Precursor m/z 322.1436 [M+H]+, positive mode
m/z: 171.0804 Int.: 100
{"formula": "C20H19NO3", "smiles": "COc1ccc2ccccc2c1CNCc1ccc2c(c1)OCO2", "instrument": "Orbitrap ID-X", "collision_energy": "NCE 15%"}
